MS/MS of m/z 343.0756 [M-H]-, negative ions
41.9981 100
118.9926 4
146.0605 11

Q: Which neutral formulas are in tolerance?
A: C17H16N2O4S (-0.6 ppm), C15H18FO6P (+1.1 ppm), C11H19Cl2FN4O3 (+3.1 ppm), C12H16F4N2O3S (+3.2 ppm), C17H14ClFN4O (-3.3 ppm); 53 CHNOPSFCl formulas within 5 ppm
Q: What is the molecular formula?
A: C17H16N2O4S
Q: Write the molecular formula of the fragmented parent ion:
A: C17H15N2O4S-
Q: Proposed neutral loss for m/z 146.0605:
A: C8H7NO3S
Q: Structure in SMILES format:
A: C1CC(=O)Nc2ccc(C(=O)NC(CC(=O)O)c3cccs3)cc21
Q: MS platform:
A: Orbitrap ID-X
Q: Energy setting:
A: NCE 60%
